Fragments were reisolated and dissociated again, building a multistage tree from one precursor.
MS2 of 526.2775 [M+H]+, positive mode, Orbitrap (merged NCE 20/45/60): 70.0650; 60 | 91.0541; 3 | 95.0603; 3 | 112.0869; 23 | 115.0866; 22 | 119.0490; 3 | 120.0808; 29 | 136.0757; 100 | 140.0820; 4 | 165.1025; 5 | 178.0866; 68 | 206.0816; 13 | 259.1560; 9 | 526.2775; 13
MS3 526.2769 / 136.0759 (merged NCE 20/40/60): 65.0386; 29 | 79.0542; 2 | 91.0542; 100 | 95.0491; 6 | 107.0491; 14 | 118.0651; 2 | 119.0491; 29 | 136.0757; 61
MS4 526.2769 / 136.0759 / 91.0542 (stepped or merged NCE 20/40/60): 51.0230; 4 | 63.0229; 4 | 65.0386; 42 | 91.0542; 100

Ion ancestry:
C26H36N7O5+, minus C18H26N6O4 gives C8H10NO+, minus CH3NO gives C7H7+
FORMULA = C26H35N7O5
SMILES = CC(=O)NC(Cc1ccc(O)cc1)C(=O)NC(CCCN=C(N)N)C(=O)NC(Cc1ccccc1)C(N)=O
NAME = DTP3
